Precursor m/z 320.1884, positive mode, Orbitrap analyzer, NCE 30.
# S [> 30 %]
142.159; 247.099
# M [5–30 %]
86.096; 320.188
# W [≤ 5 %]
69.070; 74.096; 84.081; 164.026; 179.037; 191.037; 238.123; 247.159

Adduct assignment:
[M+H]+
Candidate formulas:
C18H26ClN3 (-1.3 ppm), C15H29NO4S (-1.9 ppm), C19H21N5 (+4.5 ppm); 10 CHNOPSFCl formulas within 5 ppm
Suggest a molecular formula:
C18H26ClN3
Chemical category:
Aminoquinolines and derivatives
Known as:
Chloroquine
Canonical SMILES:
CCN(CC)CCCC(C)Nc1ccnc2cc(Cl)ccc12
